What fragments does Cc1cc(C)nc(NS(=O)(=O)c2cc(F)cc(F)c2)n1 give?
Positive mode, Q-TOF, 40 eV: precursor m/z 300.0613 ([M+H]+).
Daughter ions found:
83.0614 5
95.0615 22
96.0690 52
107.0617 4
113.0205 19
123.0800 100
141.0268 2
234.0842 3
